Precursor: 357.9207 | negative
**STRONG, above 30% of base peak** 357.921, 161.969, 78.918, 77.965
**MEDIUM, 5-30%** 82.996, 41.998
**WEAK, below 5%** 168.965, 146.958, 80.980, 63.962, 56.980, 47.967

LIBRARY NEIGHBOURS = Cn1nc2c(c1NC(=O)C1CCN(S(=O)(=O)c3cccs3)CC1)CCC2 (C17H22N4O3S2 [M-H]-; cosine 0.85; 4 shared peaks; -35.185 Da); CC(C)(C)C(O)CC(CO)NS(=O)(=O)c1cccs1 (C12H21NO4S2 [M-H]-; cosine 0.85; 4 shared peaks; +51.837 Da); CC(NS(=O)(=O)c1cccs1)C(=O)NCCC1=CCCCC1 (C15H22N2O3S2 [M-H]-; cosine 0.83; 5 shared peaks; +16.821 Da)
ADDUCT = [M-H]-
FORMULA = C12H10BrNO3S2
SMILES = O=C(Cc1ccc(Br)cc1)NS(=O)(=O)c1cccs1
INSTRUMENT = Orbitrap ID-X, MSn scans merged into one pseudo-MS2
COLLISION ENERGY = merged NCE 20/40/45/60
